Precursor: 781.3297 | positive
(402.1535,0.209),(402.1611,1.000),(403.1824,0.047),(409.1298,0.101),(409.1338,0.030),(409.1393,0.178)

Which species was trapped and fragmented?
[2M+Na]+
What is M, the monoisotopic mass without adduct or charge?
379.1696
Predicted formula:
C22H22FN3O2
RDB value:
13
Instrument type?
Bruker timsTOF Pro 2
Energy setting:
20 eV
CCS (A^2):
260.6
